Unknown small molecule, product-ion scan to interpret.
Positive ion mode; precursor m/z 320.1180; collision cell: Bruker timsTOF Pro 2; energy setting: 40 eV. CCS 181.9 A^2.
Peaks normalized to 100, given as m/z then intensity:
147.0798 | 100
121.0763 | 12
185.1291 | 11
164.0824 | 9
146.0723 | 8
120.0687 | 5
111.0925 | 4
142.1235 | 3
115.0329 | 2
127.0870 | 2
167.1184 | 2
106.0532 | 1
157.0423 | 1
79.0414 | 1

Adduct [M+H]+ -> M = 320.1180 - 1.0073 = 319.1107 Da
Formula: C14H17N5O2S, +1.3 ppm, RDBE 9 (one of 52 candidates at 10 ppm).
Main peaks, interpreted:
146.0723 C8H8N3+, loss of C6H10N2O2S
111.0925 C6H11N2+, loss of C8H7N3O2S
Cleavage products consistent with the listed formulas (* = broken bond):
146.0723 *Nc1ccc2[nH]c(C)nc2c1
111.0925 *c1cn(CC)c(C)n1
Hence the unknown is n1(CC)cc(S(=O)(=O)Nc2ccc3[nH]c(C)nc3c2)nc1C, corresponding to C14H17N5O2S.
